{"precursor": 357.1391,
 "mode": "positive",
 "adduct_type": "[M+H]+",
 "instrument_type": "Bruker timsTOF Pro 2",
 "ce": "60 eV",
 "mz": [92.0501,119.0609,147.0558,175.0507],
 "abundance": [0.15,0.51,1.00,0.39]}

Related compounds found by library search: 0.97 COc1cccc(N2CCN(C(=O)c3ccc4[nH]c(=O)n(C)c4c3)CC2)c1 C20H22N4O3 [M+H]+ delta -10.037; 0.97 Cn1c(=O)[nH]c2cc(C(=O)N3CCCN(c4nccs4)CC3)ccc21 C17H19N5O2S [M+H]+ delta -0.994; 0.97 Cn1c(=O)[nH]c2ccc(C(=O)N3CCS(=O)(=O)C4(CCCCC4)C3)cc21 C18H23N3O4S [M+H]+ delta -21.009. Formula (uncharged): C18H20N4O2S. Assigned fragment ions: 175.0507 C9H7N2O2+; 147.0558 C8H7N2O+; 119.0609 C7H7N2+. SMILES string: Cc1csc(C2CCCN(C(=O)c3ccc4c(c3)[nH]c(=O)n4C)C2)n1.
